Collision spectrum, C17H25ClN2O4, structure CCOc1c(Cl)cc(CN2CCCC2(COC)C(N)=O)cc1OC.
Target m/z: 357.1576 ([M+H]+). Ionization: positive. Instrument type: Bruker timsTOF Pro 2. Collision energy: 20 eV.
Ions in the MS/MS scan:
<x>171.022 199.053 357.158</x>
<h>47 100 6</h>
CCS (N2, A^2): 186.9
